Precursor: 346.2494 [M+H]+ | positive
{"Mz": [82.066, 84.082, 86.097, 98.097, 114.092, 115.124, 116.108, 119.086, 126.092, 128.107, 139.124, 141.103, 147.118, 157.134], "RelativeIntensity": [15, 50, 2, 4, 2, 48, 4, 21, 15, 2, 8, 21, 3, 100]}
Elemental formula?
C20H31N3O2
Give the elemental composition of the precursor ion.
C20H32N3O2+
RDBE:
7
Which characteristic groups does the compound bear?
amide; urea; benzene ring; pyrrolidine
Give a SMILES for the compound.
CC(=O)N1CCC(CN(C)C(=O)NC(C)Cc2cc(C)cc(C)c2)C1
Instrument:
Bruker timsTOF Pro 2
Collision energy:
40 eV
Collision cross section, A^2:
183.9
